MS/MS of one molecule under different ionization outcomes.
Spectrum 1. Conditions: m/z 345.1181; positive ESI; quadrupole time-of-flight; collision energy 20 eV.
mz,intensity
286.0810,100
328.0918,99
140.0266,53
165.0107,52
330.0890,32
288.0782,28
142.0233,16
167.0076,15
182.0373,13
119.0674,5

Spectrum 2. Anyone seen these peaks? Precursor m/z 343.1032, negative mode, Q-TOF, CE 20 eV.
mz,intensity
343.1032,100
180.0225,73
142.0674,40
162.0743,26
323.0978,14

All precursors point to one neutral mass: 344.1108 from 345.1181 as [M+H]+, 344.1105 from 343.1032 as [M-H]-.
Q: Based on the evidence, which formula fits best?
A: C16H19ClF2N2O2
Q: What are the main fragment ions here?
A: from the [M-H]- precursor, 323.0978 C16H17ClFN2O2-, 180.0225 C9H7ClNO-, 162.0743 C7H10F2NO-, 142.0674 C7H9FNO-
Q: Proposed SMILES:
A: NC(=O)CC(NC(=O)C1CCC(F)(F)CC1)c1cccc(Cl)c1
Q: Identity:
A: (3R)-3-(3-chlorophenyl)-3-[(4,4-difluorocyclohexyl)formamido]propanamide
